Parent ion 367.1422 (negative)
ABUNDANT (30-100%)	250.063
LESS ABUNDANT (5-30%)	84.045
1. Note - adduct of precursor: [M-H]-
2. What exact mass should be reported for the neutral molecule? 368.1503
3. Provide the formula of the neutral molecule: C18H25ClN2O4
4. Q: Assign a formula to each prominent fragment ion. 250.063 C13H13ClNO2-
5. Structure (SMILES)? COC(=O)CCCNC(=O)C(CC(C)C)NC(=O)c1ccc(Cl)cc1
6. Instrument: Orbitrap ID-X
7. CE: 20% (normalized)
